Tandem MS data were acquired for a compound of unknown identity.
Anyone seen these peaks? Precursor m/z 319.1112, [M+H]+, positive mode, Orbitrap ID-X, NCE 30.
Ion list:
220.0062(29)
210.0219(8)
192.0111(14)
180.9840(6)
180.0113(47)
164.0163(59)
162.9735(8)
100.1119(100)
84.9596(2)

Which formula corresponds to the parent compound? C16H18N2O3S. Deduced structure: CC1CCCCN1C(=O)Cn1c(=O)sc2ccccc2c1=O.
